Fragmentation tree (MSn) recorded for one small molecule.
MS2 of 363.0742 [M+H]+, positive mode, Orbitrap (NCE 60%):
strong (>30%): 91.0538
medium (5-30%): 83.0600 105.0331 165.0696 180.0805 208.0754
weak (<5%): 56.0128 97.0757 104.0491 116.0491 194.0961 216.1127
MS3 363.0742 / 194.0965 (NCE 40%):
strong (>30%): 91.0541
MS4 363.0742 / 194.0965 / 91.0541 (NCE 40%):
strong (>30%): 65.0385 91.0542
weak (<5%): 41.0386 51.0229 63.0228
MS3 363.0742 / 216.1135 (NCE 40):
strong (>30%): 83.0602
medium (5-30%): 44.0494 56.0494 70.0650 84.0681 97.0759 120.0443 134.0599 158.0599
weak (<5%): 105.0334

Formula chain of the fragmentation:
C16H16N2O6P+, minus C2H4NO6P gives C14H12N+, minus C7H5N gives C7H7+
1. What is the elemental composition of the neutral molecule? C16H15N2O6P
2. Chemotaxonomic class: Benzenoids > Benzene and substituted derivatives > Diphenylmethanes
3. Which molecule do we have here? Fosphenytoin
4. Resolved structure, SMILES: O=C1NC(c2ccccc2)(c2ccccc2)C(=O)N1COP(=O)(O)O
